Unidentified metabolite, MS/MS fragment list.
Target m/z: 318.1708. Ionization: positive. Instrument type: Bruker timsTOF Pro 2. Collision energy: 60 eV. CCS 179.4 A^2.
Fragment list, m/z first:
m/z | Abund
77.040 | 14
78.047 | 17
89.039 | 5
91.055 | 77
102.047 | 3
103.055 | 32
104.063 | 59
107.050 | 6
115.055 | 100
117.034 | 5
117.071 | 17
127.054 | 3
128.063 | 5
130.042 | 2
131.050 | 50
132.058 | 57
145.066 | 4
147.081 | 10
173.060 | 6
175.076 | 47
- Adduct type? [M+H]+
- Monoisotopic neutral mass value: 317.1627
- Deduce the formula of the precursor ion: C18H24NO4+
- Which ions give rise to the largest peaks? 115.055 C9H7+; 104.063 C8H8+; 91.055 C7H7+
- m/z 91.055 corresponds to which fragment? C7H7+
- Identify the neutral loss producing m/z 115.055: C9H17NO4
- Characteristic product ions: 91.055 = benzyl/tropylium, 77.040 = phenyl
- Molecular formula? C18H23NO4
- RDB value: 8
- What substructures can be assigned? ester; amide; methoxy; benzene ring; pyrrolidine
- 2D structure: CCOC(=O)C1CCCN1C(=O)c1ccc(OC)c(C2CC2)c1
- Proper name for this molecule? ethyl (2R)-1-(3-cyclopropyl-4-methoxybenzoyl)pyrrolidine-2-carboxylate
